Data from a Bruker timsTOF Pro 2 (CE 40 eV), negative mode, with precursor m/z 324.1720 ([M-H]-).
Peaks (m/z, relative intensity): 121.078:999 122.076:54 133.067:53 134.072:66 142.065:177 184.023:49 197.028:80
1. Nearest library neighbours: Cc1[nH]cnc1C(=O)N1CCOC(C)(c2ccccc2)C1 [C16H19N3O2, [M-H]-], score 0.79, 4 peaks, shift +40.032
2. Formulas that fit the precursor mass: C19H23N3O2 (+0.8 ppm), C12H28N3O5P (+8.1 ppm), C17H22F3N3 (+8.3 ppm), C11H24FN5O5 (+9.6 ppm); 28 CHNOPSFCl formulas within 10 ppm
3. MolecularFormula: C19H23N3O2
4. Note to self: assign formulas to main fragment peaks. 133.067 C9H9O-; 121.078 C7H9N2-
5. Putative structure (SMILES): c1cccc(C2(CNC(=O)Nc3ccc(C)nc3C)CC(O)C2)c1
